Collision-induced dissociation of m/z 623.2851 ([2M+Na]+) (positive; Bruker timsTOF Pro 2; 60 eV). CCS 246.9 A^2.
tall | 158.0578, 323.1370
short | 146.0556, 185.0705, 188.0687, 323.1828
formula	C17H20N2O3
fragments	323.1370 C17H20N2NaO3+, 158.0578 C8H9NNaO+
smiles	COC(C(=O)NCc1c(C)cc(C)[nH]c1=O)c1ccccc1
